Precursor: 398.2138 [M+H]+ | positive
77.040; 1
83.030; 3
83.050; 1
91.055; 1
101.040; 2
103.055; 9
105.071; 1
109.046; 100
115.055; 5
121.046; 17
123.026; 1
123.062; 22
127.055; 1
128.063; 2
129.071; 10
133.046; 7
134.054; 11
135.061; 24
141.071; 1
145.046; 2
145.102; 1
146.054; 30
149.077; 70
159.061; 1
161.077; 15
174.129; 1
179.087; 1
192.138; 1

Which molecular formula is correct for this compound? C24H28FNO3. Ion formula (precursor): C24H29FNO3+. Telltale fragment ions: 109.046 = fluorobenzyl. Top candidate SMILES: O=C(N1CCC(c2ccccc2)C(CO)C1)C1(c2cccc(F)c2)CCOCC1. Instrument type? Bruker timsTOF Pro 2. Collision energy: 60 eV. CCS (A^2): 190.8.
